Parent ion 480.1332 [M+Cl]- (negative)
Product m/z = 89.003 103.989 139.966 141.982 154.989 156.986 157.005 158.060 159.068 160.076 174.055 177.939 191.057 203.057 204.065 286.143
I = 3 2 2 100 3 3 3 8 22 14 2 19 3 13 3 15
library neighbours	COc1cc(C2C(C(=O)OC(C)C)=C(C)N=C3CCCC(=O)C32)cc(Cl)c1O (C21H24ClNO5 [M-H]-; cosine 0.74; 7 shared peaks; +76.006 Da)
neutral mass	445.1656
candidate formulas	C12H25ClF5N7O3 (+2.3 ppm), C19H32N3O3PS2 (+3.4 ppm), C16H28ClF3N5O2P (+3.8 ppm), C24H28ClNO5 (-4.0 ppm); 99 CHNOPSFCl formulas within 5 ppm
formula	C24H28ClNO5
precursor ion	C24H28Cl2NO5-
fragments	203.057 C11H9NO3-; 160.076 C10H10NO-; 158.060 C10H8NO-; 157.005 C7H6ClO2-; 141.982 C6H3ClO2-
groups	ester; ketone; phenol; methoxy; benzene ring; aryl chloride
smiles	COc1cc(C2C(C(=O)OC3CCCCC3)=C(C)NC3=C2C(=O)CCC3)cc(Cl)c1O
instrument	Orbitrap ID-X
collision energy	NCE 60
